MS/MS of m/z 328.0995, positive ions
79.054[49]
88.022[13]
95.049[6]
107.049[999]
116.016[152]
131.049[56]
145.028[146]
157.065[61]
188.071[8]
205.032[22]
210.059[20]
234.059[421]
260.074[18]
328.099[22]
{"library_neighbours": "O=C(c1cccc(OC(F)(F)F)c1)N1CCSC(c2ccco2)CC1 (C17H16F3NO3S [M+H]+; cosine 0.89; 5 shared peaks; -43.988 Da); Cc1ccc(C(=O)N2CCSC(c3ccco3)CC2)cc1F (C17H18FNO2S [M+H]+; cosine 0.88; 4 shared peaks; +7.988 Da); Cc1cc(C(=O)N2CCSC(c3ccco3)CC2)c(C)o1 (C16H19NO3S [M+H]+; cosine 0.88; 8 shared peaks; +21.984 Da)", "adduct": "[M+H]+", "formula": "C18H17NO3S", "rdbe": "11", "smiles": "o1cccc1C1CCN(C(=O)c2cc3ccccc3o2)CCS1", "instrument": "Orbitrap ID-X", "collision_energy": "NCE 20"}
